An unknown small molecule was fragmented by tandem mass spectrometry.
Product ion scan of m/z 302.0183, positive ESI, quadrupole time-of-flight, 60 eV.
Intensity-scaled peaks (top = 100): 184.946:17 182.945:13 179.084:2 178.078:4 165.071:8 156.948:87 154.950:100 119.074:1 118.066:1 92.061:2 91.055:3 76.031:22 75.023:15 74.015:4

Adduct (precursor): [M+H-CH3OH]+. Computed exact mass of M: 333.0364. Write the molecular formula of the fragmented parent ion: C15H13BrNO+. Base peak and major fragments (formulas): 182.945 C7H4BrO+; 154.950 C6H4Br+; 91.055 C7H7+; 76.031 C6H4+; 75.023 C6H3+; 74.015 C6H2+. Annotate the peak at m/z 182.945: C7H4BrO+. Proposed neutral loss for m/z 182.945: C8H9N. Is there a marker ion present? 91.055 = benzyl/tropylium. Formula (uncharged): C16H16BrNO2. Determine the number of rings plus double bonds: 9. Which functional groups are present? amide, methoxy, benzene ring, aryl bromide. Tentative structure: COCc1cccc(CNC(=O)c2ccc(Br)cc2)c1.
